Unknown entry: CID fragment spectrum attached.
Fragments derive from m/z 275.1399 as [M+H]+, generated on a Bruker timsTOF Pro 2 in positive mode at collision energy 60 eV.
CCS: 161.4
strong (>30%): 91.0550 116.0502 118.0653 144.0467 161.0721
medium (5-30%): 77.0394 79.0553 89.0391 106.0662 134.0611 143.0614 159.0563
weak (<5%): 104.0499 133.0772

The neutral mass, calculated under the [M+H]+ assumption, is 275.1399 - 1.0073 = 274.1326 Da.
10 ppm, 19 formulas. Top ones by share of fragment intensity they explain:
C8H18N8OS +0.7 ppm, 56%
C15H18N2O3 +3.2 ppm, 90%
C13H15FN6 -5.8 ppm, 58%
C8H15FN8O2 +8.8 ppm, 89%
Fragment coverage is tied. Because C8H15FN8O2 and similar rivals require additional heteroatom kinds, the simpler C15H18N2O3 is chosen (+3.2 ppm; RDBE 8).
Major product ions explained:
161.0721 C9H9N2O+, loss of C6H10O2
159.0563 C9H7N2O+, loss of C6H12O2
144.0467 C9H6NO+, loss of C6H13NO2
143.0614 C9H7N2+, loss of C6H12O3
79.0553 C6H7+, loss of C9H12N2O3
77.0394 C6H5+, loss of C9H14N2O3; phenyl
Substructures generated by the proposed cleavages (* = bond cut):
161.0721 *n1cnc2c(C)cccc2c1=O
159.0563 *n1cnc2c(C)cccc2c1=O
Identified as Cc1cccc2c(=O)n(CC3(O)CCCOC3)cnc12 (molecular formula C15H18N2O3).
